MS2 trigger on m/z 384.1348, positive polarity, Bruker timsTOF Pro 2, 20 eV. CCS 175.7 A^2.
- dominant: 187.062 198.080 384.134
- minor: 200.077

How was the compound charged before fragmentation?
[M+H]+
What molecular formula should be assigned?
C18H18ClN7O
What's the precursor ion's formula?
C18H19ClN7O+
Report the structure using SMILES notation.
O=C(Nc1ccc(-n2cccn2)nc1)N1CCN(c2ccncc2Cl)CC1
